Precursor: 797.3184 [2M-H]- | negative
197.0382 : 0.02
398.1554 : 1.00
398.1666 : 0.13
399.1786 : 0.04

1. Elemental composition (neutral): C21H25N3O3S
2. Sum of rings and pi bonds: 11
3. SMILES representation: NS(=O)(=O)c1ccc2c(c1)CCN2C(=O)CN1CCCCCc2ccccc21
4. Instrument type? Bruker timsTOF Pro 2
5. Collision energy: 20/40/60 eV combined
6. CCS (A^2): 276.1
